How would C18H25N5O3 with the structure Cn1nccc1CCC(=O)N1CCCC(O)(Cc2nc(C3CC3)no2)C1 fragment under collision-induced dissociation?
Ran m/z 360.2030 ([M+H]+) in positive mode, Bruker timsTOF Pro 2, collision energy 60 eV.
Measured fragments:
95.0614=100 C5H7N2+
96.0816=92 C6H10N+
109.0767=10 C6H9N2+
111.0923=9 C6H11N2+
122.0618=7 C7H8NO+
137.0717=7 C7H9N2O+
81.0579=6 C5H7N+
80.0501=6 C5H6N+
94.0660=5 C6H8N+
124.0763=4 C7H10NO+
100.0766=4 C5H10NO+
82.0655=3 C5H8N+
79.0550=3 C6H7+
77.0391=3
164.1193=2 C9H14N3+
CCS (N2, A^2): 178.3
